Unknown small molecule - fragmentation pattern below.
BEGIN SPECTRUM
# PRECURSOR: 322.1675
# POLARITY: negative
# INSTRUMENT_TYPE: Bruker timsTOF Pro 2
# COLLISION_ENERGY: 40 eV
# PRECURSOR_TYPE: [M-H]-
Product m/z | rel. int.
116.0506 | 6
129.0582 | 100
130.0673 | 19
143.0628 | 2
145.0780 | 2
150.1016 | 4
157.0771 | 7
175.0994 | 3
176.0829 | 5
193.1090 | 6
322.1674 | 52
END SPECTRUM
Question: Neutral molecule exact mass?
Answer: 323.1746
Question: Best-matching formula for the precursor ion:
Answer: C18H20N5O-
Question: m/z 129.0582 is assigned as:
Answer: C9H7N-
Question: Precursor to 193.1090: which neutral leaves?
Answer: C9H7N
Question: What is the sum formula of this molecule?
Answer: C18H21N5O
Question: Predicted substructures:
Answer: amide, secondary amine, benzene ring, indole, pyrazole
Question: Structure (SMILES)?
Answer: NC(=O)c1cnn2c1CC(CNCc1cccc3[nH]ccc13)CC2
